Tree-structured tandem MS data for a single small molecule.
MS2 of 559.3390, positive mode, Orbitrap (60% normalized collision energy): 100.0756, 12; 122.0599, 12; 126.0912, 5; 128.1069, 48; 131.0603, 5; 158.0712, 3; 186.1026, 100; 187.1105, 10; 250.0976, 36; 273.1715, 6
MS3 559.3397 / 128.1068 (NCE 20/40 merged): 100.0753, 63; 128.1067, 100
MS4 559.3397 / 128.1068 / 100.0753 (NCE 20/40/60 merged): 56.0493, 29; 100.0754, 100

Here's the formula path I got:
C32H43N6O3+, minus C25H29N5O2 gives C7H14NO+, minus C2H4 gives C5H10NO+
{"adduct": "[M+H]+", "formula": "C32H42N6O3", "smiles": "Cc1ccc(CCCO)c(NCc2ccc3nc(NCCCN4CCOCC4)n(Cc4nc(C)ccc4O)c3c2)c1"}
